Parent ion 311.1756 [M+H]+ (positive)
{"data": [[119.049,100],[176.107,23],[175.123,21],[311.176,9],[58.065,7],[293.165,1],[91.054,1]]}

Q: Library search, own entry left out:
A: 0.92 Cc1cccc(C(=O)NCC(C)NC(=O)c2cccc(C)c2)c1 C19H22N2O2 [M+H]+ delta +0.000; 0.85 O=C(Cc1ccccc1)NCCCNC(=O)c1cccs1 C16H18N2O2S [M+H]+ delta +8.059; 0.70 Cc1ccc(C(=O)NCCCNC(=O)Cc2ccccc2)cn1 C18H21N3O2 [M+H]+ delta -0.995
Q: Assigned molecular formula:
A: C19H22N2O2
Q: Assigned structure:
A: Cc1ccccc1C(=O)NCC(C)NC(=O)c1ccccc1C
Q: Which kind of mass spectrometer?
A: Orbitrap ID-X
Q: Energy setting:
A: NCE 20
